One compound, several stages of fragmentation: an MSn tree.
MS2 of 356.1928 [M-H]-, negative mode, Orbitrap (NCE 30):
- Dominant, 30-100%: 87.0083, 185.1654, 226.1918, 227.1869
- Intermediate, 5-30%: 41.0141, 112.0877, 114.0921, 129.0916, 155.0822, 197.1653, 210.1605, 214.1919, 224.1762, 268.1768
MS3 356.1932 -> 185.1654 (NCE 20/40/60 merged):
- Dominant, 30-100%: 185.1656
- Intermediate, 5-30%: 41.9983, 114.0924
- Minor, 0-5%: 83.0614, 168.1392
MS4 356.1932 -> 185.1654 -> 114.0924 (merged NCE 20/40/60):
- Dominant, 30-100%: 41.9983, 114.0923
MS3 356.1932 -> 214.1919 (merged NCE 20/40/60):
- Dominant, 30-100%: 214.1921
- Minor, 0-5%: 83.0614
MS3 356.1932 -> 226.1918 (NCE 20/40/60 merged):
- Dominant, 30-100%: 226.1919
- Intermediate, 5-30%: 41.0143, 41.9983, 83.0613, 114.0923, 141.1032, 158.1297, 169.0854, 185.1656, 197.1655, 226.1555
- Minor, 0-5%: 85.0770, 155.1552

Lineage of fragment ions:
C15H26N5O5- -(C5H5N3O4)-> C10H21N2O- -(C4H9N)-> C6H12NO-
C15H26N5O5- -(C4H2N2O4)-> C11H24N3O-
Question: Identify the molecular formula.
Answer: C15H27N5O5
Question: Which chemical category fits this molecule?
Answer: Organoheterocyclic compounds > Epoxides > Oxirane carboxylic acids and derivatives
Question: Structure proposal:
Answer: CC(C)CC(NC(=O)C1OC1C(=O)O)C(=O)NCCCCN=C(N)N
